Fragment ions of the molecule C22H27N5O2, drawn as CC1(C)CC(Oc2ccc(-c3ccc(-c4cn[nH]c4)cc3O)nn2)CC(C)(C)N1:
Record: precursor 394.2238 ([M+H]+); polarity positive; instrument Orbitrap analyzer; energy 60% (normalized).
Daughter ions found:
55.054 9
58.065 100
83.085 2
